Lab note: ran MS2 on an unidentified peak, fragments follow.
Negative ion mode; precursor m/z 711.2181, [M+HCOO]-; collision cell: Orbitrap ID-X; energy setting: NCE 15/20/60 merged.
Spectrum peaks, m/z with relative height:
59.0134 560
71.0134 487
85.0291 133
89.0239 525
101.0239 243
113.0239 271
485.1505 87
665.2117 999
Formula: C24H42O21
Smiles: C1(CO)OC(COC2(COC3(CO)OC(CO)C(O)C3O)OC(CO)C(O)C2O)(OC2OC(CO)C(O)C(O)C2O)C(O)C1O
Name: Nystose
Main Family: Asteraceae
